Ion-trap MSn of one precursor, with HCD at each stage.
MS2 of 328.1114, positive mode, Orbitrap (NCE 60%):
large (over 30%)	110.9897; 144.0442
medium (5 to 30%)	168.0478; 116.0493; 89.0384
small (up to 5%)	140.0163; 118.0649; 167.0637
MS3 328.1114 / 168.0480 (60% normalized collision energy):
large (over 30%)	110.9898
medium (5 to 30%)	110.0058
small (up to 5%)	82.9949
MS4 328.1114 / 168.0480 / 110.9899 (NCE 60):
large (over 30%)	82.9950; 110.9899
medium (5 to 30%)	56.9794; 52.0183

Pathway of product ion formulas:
C17H18N3O2S+, minus C9H8N2O gives C8H10NOS+, minus C3H7N gives C5H3OS+
{"adduct": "[M+H]+", "formula": "C17H17N3O2S", "smiles": "C(=O)(NCCCNC(=O)c1cccs1)c1cc2ccccc2[nH]1"}
